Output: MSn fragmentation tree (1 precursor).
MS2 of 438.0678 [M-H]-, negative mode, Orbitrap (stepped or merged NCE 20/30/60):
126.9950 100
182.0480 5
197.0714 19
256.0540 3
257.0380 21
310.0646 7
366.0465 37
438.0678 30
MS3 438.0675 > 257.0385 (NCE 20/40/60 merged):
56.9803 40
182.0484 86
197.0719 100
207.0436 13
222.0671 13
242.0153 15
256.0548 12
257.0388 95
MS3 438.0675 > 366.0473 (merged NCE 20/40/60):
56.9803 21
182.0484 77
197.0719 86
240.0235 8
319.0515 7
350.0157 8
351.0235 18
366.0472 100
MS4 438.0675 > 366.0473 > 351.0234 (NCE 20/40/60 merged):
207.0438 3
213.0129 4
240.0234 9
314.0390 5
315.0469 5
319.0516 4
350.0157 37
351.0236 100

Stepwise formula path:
C22H17ClN3O3S- -(C9H8ClNO)-> C13H9N2O2S-
C22H17ClN3O3S- -(C3H4O2)-> C19H13ClN3OS- -(CH3)-> C18H10ClN3OS-
Assigned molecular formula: C22H18ClN3O3S. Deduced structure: CC(Oc1cccc(Cl)c1)C(=O)Nc1ccc2c(c1)Sc1ncccc1C(=O)N2C. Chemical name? 2-(3-chlorophenoxy)-N-(6-methyl-5-oxo-5,6-dihydropyrido[2,3-b][1,5]benzothiazepin-9-yl)propanamide.
